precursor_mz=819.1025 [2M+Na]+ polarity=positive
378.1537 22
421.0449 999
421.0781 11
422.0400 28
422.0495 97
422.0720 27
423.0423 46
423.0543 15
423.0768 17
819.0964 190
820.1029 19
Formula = C16H16Cl2N4O4
Instrument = Bruker timsTOF Pro 2
Collision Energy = 20 eV
